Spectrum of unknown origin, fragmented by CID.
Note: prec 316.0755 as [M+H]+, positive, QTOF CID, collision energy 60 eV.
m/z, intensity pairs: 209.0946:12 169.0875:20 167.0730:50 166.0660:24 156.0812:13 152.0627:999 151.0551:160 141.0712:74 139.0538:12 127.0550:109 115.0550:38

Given [M+H]+, one obtains M = 316.0755 - 1.0073 = 315.0682 Da.
Mass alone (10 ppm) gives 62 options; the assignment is C15H13N3O3S, error +1.5 ppm, RDBE 11.
Reading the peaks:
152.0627 C12H8+, loss of C3H6N3O3S
151.0551 C12H7+, loss of C3H7N3O3S
These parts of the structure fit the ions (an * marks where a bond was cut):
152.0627 *c1ccc(-c2ccccc2)cc1
151.0551 *c1ccc(-c2ccccc2)cc1
Final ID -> Cc1nc(NS(=O)(=O)c2ccc(-c3ccccc3)cc2)no1 | C15H13N3O3S
